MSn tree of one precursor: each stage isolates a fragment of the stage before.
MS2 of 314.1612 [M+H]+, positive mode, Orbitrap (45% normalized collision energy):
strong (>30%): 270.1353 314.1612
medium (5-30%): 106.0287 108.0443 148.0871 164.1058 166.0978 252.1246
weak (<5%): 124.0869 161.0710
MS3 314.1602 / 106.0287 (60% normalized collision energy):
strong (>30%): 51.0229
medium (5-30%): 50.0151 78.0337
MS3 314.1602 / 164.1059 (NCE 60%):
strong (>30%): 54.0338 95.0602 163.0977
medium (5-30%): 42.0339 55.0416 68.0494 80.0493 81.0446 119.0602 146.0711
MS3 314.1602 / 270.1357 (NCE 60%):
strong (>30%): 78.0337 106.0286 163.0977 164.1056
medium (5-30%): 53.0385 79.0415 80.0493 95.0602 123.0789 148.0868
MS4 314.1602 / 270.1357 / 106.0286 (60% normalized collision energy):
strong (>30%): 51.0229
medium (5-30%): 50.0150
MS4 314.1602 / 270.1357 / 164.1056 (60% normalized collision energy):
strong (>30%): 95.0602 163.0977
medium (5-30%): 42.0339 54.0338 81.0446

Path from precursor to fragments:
C16H20N5O2+, minus C10H16N4O gives C6H4NO+
C16H20N5O2+, minus C8H8NO2 gives C8H12N4+
C16H20N5O2+, minus C2H4O gives C14H16N5O+, minus C8H12N4 gives C6H4NO+
C16H20N5O2+, minus C2H4O gives C14H16N5O+, minus C6H4NO gives C8H12N4+
1. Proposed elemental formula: C16H19N5O2
2. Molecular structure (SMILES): Cc1nc(N2CCOCC2)nc(C)c1NC(=O)c1ccncc1
